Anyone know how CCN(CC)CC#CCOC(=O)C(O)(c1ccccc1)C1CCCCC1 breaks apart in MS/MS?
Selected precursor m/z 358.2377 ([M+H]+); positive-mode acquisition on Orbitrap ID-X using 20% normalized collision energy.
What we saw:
54.034 2 C3H4N+
82.065 3 C5H8N+
96.081 3 C6H10N+
97.028 3 C5H5O2+
124.112 23 C8H14N+
142.122 10 C8H16NO+
340.227 8 C22H30NO2+
358.237 100 C22H32NO3+
